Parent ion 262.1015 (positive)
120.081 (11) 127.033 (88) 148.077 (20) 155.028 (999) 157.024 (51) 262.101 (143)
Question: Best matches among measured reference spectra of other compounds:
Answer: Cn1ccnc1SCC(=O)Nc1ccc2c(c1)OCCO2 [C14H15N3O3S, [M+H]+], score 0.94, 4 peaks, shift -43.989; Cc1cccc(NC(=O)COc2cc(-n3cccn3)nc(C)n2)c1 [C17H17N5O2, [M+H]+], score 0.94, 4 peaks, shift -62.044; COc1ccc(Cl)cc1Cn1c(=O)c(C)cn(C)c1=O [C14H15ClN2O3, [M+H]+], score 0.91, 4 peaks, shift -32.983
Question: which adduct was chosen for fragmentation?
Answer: [M+H]+
Question: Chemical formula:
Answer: C13H15N3OS
Question: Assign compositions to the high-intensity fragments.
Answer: 155.028 C6H7N2OS+, 127.033 C5H7N2S+
Question: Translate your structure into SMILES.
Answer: CN(C(=O)CSc1nccn1C)c1ccccc1
Question: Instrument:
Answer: Bruker timsTOF Pro 2
Question: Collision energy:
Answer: 20 eV
Question: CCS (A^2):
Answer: 156.1
